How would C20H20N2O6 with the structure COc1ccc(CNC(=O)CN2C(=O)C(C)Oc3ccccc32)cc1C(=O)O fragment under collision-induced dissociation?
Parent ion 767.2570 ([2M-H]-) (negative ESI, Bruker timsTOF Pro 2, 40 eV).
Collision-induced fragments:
339.133 999 = C19H19N2O4-
383.123 537 = C20H19N2O6-
311.140 299 = C18H19N2O3-
162.056 54 = C9H8NO2-
267.115 53 = C16H15N2O2-
148.040 49 = C8H6NO2-
130.067 31 = C9H8N-
176.073 22 = C10H10NO2-
CCS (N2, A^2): 261.1
